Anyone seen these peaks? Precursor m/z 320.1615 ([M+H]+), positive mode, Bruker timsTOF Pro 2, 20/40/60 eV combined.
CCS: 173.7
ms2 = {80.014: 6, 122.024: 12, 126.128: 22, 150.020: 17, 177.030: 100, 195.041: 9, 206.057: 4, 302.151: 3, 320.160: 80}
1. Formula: C16H21N3O4
2. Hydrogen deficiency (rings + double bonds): 8
3. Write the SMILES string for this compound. CCCC1(CO)CCN(C(=O)c2c(C)oc3nc[nH]c(=O)c23)C1
